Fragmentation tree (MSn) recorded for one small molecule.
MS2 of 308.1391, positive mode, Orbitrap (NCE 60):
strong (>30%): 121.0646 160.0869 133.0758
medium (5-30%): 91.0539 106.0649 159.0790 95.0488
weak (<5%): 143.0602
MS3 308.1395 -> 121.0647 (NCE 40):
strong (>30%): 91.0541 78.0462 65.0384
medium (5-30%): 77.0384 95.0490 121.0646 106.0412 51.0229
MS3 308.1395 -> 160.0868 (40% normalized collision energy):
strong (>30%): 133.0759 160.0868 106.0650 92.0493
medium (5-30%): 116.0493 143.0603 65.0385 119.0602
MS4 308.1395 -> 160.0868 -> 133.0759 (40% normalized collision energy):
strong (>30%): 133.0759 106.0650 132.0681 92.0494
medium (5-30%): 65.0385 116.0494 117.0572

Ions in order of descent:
C18H18N3O2+ -(C10H9N3O)-> C8H9O+
C18H18N3O2+ -(C9H8O2)-> C9H10N3+ -(CHN)-> C8H9N2+
1. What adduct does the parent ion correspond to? [M+H]+
2. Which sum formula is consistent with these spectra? C18H17N3O2
3. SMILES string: COc1cccc(CC(=O)Nc2ccc(-c3ccn[nH]3)cc2)c1
